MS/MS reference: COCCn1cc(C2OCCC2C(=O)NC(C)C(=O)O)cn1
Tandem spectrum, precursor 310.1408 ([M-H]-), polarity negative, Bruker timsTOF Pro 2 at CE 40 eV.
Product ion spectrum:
88.0408 , 100 | 104.0376 , 8 | 106.0662 , 10 |
107.0630 , 7 | 112.0765 , 9 | 133.0417 , 55 |
133.0769 , 29 | 133.0841 , 7
CCS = 172.2
